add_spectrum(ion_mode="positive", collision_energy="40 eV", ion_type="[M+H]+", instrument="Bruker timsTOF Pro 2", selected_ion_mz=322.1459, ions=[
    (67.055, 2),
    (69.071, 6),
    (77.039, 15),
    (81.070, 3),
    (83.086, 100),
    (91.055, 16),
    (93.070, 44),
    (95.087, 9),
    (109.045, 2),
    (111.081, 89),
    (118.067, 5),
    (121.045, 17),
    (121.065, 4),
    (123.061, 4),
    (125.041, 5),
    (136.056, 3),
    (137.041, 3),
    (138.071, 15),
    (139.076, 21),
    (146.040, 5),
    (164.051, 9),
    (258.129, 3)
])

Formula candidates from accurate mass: C17H20FNO4 (+3.1 ppm), C17H23NO3S (-3.9 ppm), C7H19ClF3N9 (-5.5 ppm), C10H17F2N7O3 (+7.9 ppm), C15H20ClN5O (+9.3 ppm); 35 CHNOPSFCl formulas within 10 ppm
Anyone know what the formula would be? C17H20FNO4
Fragment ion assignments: 138.071 C8H9FN+; 121.045 C8H6F+; 111.081 C7H11O+; 95.087 C7H11+; 93.070 C7H9+; 91.055 C7H7+; 83.086 C6H11+; 77.039 C6H5+
Identify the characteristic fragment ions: 91.055 = benzyl/tropylium; 77.039 = phenyl
Q: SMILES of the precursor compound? O=C(O)C(CNC(=O)C12CCCC1OCC2)c1ccc(F)cc1
